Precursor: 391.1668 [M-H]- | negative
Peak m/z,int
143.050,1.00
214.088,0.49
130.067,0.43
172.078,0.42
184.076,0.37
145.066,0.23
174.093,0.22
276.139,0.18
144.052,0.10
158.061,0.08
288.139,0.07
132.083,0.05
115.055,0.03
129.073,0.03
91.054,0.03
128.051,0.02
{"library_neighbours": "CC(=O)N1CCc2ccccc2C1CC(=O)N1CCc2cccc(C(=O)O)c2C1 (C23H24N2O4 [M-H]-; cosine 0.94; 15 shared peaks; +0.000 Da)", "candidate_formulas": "C23H24N2O4 (+1.2 ppm), C20H25FN2O5 (-1.7 ppm), C18H25ClN6O2 (+3.4 ppm), C15H26ClF5N4 (-6.5 ppm); 110 CHNOPSFCl formulas within 10 ppm", "formula": "C23H24N2O4", "fragments": "276.139 C19H18NO-, 214.088 C13H12NO2-, 184.076 C12H10NO-, 174.093 C11H12NO-, 172.078 C11H10NO-, 145.066 C10H9O-, 143.050 C10H7O-, 130.067 C9H8N-", "smiles": "CC(=O)N1CCc2ccccc2C1CC(=O)N1CCc2c(cccc2C(=O)O)C1", "instrument": "Bruker timsTOF Pro 2", "collision_energy": "40 eV", "ccs": "195.7"}
